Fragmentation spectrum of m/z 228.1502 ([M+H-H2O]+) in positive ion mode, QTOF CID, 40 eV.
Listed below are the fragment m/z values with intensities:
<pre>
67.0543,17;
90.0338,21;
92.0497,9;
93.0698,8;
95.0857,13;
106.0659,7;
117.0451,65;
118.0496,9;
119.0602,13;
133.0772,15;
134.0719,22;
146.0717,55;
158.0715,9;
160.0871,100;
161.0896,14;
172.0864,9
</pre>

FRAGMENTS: 160.0871 C9H10N3+; 146.0717 C8H8N3+; 117.0451 C7H5N2+
FORMULA: C14H19N3O
SMILES: Cc1ccc(N2CCCC(C)(O)CC2)nc1C#N
